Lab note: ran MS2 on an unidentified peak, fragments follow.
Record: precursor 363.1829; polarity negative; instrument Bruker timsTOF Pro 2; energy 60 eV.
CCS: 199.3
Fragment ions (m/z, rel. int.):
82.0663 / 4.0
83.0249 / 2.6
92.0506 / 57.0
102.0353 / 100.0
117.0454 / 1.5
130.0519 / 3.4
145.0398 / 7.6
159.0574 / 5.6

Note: [M-H]- assumed; M = 363.1829 + 1.0073 = 364.1902 Da.
Formula: C21H24N4O2, +0.7 ppm, RDBE 12 (one of 49 candidates at 10 ppm).
Main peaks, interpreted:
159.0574 C9H7N2O-, loss of C12H16N2O
145.0398 C8H5N2O-, loss of C13H18N2O
102.0353 C7H4N-, loss of C14H19N3O2
92.0506 C6H6N-, loss of C15H17N3O2
82.0663 C5H8N-, loss of C16H15N3O2
The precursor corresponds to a C21H24N4O2 species with structure Cc1nnc(-c2cccc(C(=O)NCC(Nc3ccccc3)C(C)C)c2)o1.
This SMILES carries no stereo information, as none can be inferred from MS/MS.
